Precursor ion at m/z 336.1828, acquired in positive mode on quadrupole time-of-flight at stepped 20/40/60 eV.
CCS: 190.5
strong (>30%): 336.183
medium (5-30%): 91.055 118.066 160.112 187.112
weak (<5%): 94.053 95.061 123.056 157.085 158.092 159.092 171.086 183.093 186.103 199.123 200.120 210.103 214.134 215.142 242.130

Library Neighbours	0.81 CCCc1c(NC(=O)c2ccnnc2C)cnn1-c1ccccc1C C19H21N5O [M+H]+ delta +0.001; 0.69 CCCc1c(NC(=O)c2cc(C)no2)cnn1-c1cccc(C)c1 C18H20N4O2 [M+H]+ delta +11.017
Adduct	[M+H]+
Neutral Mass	335.1746
Formula	C19H21N5O
Smiles	CCCc1c(NC(=O)c2cnnc(C)c2)cnn1-c1ccc(C)cc1
